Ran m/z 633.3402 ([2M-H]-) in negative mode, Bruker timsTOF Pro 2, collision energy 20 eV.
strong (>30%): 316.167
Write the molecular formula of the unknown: C17H23N3O3
What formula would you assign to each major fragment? 316.167 C17H22N3O3-
From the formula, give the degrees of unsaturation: 8
